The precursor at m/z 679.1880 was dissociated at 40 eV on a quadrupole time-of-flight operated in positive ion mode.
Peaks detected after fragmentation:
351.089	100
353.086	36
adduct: [2M+Na]+
formula: C15H18ClFN2O3
